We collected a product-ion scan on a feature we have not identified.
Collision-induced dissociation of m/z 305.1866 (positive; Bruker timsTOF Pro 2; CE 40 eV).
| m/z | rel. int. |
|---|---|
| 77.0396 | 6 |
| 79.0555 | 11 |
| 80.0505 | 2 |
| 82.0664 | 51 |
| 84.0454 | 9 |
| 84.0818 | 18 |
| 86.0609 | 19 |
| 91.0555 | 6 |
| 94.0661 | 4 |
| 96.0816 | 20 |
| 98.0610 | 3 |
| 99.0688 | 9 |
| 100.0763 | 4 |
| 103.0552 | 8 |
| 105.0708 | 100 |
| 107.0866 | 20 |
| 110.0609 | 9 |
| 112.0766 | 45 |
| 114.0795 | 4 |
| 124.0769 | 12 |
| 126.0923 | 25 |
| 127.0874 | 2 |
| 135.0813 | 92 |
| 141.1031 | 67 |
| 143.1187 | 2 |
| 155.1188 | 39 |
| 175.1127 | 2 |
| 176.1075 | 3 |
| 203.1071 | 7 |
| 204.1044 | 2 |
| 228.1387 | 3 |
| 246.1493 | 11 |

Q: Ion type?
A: [M+H]+
Q: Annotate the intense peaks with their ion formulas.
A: 141.1031 C7H13N2O+; 135.0813 C9H11O+; 112.0766 C6H10NO+; 105.0708 C8H9+; 82.0664 C5H8N+
Q: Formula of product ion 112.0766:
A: C6H10NO+
Q: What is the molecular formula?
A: C17H24N2O3
Q: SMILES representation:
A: CNC(=O)C1CCN(C(=O)COc2cccc(C)c2C)CC1
